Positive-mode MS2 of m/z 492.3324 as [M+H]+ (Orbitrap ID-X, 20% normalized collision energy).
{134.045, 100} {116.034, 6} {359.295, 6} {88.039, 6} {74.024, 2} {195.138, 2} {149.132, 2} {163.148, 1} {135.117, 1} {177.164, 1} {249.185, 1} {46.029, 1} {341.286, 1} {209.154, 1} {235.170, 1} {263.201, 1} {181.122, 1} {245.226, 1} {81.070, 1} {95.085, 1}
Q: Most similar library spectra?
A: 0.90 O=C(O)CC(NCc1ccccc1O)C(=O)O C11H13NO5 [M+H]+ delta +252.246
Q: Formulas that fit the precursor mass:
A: C28H45NO6 (+0.9 ppm), C29H46FNO2S (+3.7 ppm), C21H42FN7O5 (+4.0 ppm), C17H44F2N9O3P (-4.4 ppm); 29 CHNOPSFCl formulas within 5 ppm
Q: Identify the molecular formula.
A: C28H45NO6
Q: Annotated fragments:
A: 359.295 C24H39O2+, 134.045 C4H8NO4+, 116.034 C4H6NO3+, 88.039 C3H6NO2+
Q: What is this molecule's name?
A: alpha-2,3-sialyltransferase-IN-1
Q: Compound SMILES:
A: CC(CCC(=O)O)C1CCC2C3CCC4CC(OC(=O)C(N)CC(=O)O)CCC4(C)C3CCC12C
